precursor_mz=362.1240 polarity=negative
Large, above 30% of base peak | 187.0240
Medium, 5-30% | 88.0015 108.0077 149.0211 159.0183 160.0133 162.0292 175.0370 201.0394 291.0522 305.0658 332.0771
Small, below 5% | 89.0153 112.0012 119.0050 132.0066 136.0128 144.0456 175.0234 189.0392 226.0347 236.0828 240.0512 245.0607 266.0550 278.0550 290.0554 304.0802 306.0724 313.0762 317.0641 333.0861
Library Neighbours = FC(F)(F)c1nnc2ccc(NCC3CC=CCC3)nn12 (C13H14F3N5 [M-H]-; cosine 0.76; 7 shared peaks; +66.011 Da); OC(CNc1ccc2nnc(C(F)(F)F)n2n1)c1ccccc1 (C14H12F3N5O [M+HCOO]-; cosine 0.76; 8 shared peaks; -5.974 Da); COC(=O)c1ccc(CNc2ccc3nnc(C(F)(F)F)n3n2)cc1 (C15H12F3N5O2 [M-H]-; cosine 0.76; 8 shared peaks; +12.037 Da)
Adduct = [M-H]-
Formula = C17H16F3N5O
Smiles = C1C(Nc2ccc3nnc(C(F)(F)F)n3n2)C1c1cccc(OCC)c1
Instrument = Bruker timsTOF Pro 2
Collision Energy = 40 eV
Ccs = 182.7
